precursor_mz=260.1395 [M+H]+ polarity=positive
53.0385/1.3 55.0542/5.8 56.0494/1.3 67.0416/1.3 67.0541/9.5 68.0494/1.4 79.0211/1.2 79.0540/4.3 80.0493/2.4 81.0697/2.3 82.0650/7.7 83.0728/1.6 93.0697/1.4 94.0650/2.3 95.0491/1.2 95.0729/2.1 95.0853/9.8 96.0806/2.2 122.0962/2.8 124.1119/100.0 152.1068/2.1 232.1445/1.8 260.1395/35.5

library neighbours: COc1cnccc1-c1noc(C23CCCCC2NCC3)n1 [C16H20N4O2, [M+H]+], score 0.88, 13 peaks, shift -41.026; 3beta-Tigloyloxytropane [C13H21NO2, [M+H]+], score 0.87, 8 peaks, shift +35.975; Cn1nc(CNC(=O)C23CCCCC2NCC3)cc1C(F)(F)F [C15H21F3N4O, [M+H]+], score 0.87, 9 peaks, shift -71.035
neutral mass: 259.1321
formula: C14H17N3O2
smiles: c1cc(-c2noc(C34CCCCC3NCC4)n2)co1
instrument: Orbitrap ID-X, MSn scans merged into one pseudo-MS2
collision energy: stepped or merged NCE 20/30/40/60
